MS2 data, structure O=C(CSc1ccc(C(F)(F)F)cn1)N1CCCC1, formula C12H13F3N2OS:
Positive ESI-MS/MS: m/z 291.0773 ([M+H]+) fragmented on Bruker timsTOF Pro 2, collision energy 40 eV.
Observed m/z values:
ProductMz	146.0222	192.0099	220.0048
Relative intensity	91	1000	86
label	C6H3F3N+	C7H5F3NS+	C8H5F3NOS+
